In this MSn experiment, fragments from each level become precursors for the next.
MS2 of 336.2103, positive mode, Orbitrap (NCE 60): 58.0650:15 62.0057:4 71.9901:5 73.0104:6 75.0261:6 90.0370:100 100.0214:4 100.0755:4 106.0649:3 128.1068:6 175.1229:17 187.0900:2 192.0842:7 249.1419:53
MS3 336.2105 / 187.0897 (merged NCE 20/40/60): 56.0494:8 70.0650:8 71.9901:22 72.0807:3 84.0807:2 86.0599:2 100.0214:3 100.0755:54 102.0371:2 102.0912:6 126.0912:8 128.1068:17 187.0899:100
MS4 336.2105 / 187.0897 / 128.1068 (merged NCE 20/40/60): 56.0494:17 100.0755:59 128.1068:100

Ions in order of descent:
C18H30N3OS+, minus C10H15N gives C8H15N2OS+, minus CHNS gives C7H14NO+
1. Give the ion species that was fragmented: [M+H]+
2. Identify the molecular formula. C18H29N3OS
3. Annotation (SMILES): CCCCc1ccc(NC(=S)NCCCN2CCOCC2)cc1
